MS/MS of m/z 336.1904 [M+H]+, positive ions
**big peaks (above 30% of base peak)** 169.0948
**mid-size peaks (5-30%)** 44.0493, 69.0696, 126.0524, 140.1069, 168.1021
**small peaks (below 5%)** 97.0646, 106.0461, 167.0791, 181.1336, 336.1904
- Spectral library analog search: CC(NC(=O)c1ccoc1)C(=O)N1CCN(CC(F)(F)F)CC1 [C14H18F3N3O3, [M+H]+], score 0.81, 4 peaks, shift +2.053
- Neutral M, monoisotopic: 335.1821
- Formulas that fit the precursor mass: C15H24F3N3O2 (+3.2 ppm), C13H21N9O2 (+3.9 ppm), C17H25N3O4 (-4.1 ppm), C20H27ClFN (+4.5 ppm); 13 CHNOPSFCl formulas within 5 ppm
- Formula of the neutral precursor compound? C15H24F3N3O2
- Fragmentation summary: 169.0948 C6H12F3N2+; 168.1021 C9H14NO2+; 140.1069 C8H14NO+; 126.0524 C4H7F3N+; 97.0646 C6H9O+; 69.0696 C5H9+; 44.0493 C2H6N+
- Ring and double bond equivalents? 4
- Exam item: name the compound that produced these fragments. N-{1-oxo-1-[4-(2,2,2-trifluoroethyl)piperazin-1-yl]propan-2-yl}cyclopentanecarboxamide
- Assigned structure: CC(NC(=O)C1CCCC1)C(=O)N1CCN(CC(F)(F)F)CC1
- Instrument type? Orbitrap ID-X
- Which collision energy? NCE 15/20/30/60 merged
